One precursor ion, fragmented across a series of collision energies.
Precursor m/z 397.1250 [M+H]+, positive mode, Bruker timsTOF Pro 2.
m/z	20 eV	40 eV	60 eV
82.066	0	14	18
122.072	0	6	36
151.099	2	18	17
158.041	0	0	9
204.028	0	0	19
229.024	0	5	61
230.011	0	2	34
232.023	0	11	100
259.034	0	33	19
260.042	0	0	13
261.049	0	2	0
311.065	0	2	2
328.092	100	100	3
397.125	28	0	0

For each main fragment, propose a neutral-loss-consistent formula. 328.092 C17H15FN3OS+; 259.034 C13H8FN2OS+; 229.024 C12H6FN2S+; 82.066 C5H8N+. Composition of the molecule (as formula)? C19H17FN6OS. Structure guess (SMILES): O=c1[nH]c(CN2CCCC2c2ncn[nH]2)nc2cc(-c3ccc(F)cc3)sc12.
